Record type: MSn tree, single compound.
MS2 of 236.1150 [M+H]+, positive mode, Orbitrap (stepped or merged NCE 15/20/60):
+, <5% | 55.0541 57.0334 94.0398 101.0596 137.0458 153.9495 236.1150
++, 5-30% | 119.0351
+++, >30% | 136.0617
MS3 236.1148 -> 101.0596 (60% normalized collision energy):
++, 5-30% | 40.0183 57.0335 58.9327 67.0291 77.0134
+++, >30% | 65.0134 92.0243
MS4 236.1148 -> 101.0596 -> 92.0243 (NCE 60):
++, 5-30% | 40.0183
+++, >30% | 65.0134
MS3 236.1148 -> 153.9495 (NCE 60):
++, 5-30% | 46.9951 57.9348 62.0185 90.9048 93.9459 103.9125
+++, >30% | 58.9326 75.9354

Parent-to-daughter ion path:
C10H14N5O2+ -(C5H5N5)-> C5H9O2+
{"formula": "C10H13N5O2", "class": "Purine nucleosides / Purine 2,3-dideoxyribonucleosides", "smiles": "c12ncn(C3CCC(CO)O3)c1ncnc2N", "name": "2',3'-Dideoxyadenosine"}
